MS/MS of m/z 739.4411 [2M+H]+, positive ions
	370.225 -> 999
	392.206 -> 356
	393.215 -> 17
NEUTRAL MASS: 369.2165
FORMULA: C20H27N5O2
PRECURSOR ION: C40H55N10O4+
FRAGMENTS: 370.225 C20H28N5O2+
RDBE: 10
INSTRUMENT: Bruker timsTOF Pro 2
COLLISION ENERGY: 20 eV
CCS: 272.1
